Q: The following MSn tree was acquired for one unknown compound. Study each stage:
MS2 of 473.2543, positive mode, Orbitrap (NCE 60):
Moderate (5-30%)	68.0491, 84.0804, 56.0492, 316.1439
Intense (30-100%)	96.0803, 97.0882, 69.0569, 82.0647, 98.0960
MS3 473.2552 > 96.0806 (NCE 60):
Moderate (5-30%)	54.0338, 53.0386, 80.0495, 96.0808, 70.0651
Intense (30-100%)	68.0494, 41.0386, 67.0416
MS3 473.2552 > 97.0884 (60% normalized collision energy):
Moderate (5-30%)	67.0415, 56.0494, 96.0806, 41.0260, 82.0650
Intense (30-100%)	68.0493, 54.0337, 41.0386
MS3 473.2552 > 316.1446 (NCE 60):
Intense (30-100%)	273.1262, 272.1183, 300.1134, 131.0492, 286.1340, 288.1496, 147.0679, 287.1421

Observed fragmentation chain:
C28H33N4O3+ -(C22H23N3O3)-> C6H10N+
C28H33N4O3+ -(C22H22N3O3)-> C6H11N+
What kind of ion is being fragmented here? [M+H]+
Predicted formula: C28H32N4O3
Class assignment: Phenol ethers
Chemical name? Pacritinib
Structure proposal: C1=CCOCc2cc(ccc2OCCN2CCCC2)Nc2nccc(n2)-c2cccc(c2)COC1
